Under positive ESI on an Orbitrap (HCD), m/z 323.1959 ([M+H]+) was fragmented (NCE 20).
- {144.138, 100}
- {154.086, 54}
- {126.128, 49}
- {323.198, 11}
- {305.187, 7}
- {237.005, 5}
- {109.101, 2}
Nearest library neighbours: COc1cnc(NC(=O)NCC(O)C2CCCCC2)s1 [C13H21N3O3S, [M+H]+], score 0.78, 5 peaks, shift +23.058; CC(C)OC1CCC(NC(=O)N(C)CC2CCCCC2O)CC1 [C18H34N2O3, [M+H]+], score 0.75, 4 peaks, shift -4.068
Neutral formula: C17H26N2O4
Main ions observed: 154.086 C8H12NO2+; 144.138 C8H18NO+; 126.128 C8H16N+
How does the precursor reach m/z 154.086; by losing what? C9H15NO2
Present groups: alcohol, methoxy, urea, benzene ring
What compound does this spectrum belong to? 1-(2-cyclohexyl-2-hydroxyethyl)-3-(2,4-dimethoxyphenyl)urea
Write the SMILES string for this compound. COc1ccc(NC(=O)NCC(O)C2CCCCC2)c(OC)c1
